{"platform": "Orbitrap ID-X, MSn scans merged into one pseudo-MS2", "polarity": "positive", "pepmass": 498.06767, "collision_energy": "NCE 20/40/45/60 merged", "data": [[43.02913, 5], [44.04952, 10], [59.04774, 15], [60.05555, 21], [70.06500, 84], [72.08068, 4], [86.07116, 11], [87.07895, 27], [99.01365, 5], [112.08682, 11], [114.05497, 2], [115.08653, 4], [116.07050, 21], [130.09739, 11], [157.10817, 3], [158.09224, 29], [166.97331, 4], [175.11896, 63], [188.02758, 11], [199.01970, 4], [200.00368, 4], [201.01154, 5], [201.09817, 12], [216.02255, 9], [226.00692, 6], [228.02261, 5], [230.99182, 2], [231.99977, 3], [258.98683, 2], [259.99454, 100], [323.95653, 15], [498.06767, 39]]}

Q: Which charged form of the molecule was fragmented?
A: [M+H]+
Q: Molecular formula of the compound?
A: C17H19N7O5S3
Q: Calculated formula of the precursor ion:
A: C17H20N7O5S3+
Q: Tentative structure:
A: NC(N)=NCCCC(NC(=O)c1sccc1NS(=O)(=O)c1cccc2nsnc12)C(=O)O
